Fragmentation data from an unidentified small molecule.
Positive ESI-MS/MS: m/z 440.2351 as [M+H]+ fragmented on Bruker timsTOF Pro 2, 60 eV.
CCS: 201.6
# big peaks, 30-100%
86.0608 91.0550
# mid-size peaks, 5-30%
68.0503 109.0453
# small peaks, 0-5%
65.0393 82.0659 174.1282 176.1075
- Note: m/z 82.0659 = C5H8N+
- How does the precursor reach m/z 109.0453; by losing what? C18H25N3O3
- What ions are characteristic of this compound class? 109.0453 = fluorobenzyl
- What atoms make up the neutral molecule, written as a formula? C25H30FN3O3
- What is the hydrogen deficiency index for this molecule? 12
- Functional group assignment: amide, alcohol, tertiary amine, benzene ring, pyrrolidine, aryl fluoride
- Top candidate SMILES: CC1CC(NC(=O)C2CC(O)CN2C(=O)Cc2ccccc2F)CN1Cc1ccccc1
- Substance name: N-(1-benzyl-5-methylpyrrolidin-3-yl)-1-[2-(2-fluorophenyl)acetyl]-4-hydroxypyrrolidine-2-carboxamide
